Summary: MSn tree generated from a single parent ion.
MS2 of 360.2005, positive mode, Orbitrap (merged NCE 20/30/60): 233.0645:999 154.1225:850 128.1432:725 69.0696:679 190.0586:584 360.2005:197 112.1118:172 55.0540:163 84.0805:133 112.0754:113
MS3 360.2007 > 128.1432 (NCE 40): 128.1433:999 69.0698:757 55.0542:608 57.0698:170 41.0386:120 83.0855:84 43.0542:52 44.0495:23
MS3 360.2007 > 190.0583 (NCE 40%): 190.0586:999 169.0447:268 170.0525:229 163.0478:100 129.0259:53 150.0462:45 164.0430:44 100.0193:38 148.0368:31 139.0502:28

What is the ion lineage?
C16H25F3N5O+ -(C8H7F3N4O)-> C8H18N+
C16H25F3N5O+ -(C9H18N2O)-> C7H7F3N3+
Q: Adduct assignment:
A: [M+H]+
Q: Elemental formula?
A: C16H24F3N5O
Q: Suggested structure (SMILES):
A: CC1(C)CCCN(C(=O)NCCNc2nccc(C(F)(F)F)n2)CC1
Q: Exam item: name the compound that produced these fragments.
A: 4,4-dimethyl-N-(2-{[4-(trifluoromethyl)pyrimidin-2-yl]amino}ethyl)azepane-1-carboxamide
